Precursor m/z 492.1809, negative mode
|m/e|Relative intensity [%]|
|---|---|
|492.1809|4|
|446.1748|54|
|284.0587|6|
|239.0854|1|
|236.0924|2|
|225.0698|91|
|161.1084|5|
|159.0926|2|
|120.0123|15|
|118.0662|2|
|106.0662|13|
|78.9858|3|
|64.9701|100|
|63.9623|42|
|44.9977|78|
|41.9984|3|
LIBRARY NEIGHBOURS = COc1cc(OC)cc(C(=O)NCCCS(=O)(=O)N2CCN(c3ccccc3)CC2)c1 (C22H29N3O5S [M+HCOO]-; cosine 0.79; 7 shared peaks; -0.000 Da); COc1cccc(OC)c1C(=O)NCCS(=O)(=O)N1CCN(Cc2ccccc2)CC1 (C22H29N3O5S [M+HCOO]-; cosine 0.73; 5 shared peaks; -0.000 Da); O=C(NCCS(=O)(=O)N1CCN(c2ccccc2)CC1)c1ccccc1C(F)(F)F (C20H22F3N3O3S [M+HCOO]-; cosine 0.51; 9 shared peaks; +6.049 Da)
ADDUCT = [M+HCOO]-
FORMULA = C22H29N3O5S
PRECURSOR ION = C23H30N3O7S-
FRAGMENTS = 446.1748 C22H28N3O5S-; 284.0587 C12H14NO5S-; 225.0698 C10H13N2O2S-; 161.1084 C10H13N2-; 120.0123 C3H6NO2S-; 106.0662 C7H8N-; 64.9701 HO2S-; 63.9623 O2S-
NEUTRAL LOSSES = CH2O2 (formic acid from the adduct) to 446.1748
DIAGNOSTIC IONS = 41.9984 = cyanate
RDBE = 10
SMILES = COc1ccc(CC(=O)NCCS(=O)(=O)N2CCN(c3ccccc3)CC2)cc1OC
INSTRUMENT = Orbitrap ID-X, MSn scans merged into one pseudo-MS2
COLLISION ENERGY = stepped or merged NCE 15/20/40/60
